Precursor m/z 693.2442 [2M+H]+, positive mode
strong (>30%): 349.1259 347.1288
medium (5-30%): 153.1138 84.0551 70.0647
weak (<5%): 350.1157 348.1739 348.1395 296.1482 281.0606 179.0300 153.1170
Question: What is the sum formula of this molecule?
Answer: C17H19ClN4O2
Question: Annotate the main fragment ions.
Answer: 153.1138 C7H13N4+, 84.0551 C3H6N3+, 70.0647 C4H8N+
Question: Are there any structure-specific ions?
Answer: 70.0647 = pyrrolinium (proline/pyrrolidine immonium)
Question: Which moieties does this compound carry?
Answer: amide, benzene ring, pyrrolidine, aryl chloride
Question: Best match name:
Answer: 3-[1-(6-chloro-3,4-dihydro-2H-1-benzopyran-3-carbonyl)pyrrolidin-2-yl]-4-methyl-4H-1,2,4-triazole
Question: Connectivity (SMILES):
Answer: Cn1cnnc1C1CCCN1C(=O)C1COc2ccc(Cl)cc2C1
Question: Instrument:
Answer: Bruker timsTOF Pro 2
Question: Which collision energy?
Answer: 20/40/60 eV combined
Question: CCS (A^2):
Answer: 246.9
